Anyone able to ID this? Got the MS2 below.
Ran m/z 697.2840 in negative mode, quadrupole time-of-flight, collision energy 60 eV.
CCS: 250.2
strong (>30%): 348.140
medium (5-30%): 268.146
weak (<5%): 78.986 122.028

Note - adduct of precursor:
[2M-H]-
Neutral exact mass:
349.1460
Precursor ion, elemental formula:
C34H45N6O6S2-
Interpreted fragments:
268.146 C16H18N3O-; 122.028 C3H8NO2S-
The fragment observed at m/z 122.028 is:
C3H8NO2S-
Deduce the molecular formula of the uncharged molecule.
C17H23N3O3S
What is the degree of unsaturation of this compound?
8
Please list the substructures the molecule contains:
amide, sulfonamide, benzene ring, indole, piperidine
Structure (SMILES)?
CCN(C1CCN(C(=O)c2ccc3cc[nH]c3c2)CC1)S(C)(=O)=O
Which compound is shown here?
N-ethyl-N-[1-(1H-indole-6-carbonyl)piperidin-4-yl]methanesulfonamide
